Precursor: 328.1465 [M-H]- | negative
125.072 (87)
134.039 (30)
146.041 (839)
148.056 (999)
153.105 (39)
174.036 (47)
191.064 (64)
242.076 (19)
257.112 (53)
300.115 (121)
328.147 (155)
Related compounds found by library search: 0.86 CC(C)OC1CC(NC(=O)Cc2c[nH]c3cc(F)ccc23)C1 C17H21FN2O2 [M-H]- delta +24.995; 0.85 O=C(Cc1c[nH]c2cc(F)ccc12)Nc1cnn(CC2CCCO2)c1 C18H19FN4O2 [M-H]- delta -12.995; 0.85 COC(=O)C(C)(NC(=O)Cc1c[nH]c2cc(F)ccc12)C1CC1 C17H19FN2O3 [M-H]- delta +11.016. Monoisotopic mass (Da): 329.1540. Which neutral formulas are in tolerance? C18H20FN3O2 (-0.5 ppm), C8H18F3N9O2 (+0.7 ppm), C20H24ClNO (-2.6 ppm), C11H17F2N9O (+4.1 ppm), C12H22F3N3O4 (-7.5 ppm); 40 CHNOPSFCl formulas within 10 ppm. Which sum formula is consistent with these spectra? C18H20FN3O2. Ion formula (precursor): C18H19FN3O2-. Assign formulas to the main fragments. 300.115 C16H15FN3O2-; 257.112 C15H14FN2O-; 191.064 C10H8FN2O-; 174.036 C10H5FNO-; 148.056 C9H7FN-; 146.041 C9H5FN-; 125.072 C6H9N2O-. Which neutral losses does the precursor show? C2H4 (ethylene) to 300.115. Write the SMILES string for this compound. O=C(Cc1c[nH]c2cc(F)ccc12)NC1CCC(=O)NC12CCC2. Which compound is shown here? 2-(6-fluoro-1H-indol-3-yl)-N-{6-oxo-5-azaspiro[3.5]nonan-9-yl}acetamide. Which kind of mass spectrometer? Bruker timsTOF Pro 2. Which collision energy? 40 eV. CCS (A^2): 184.6.
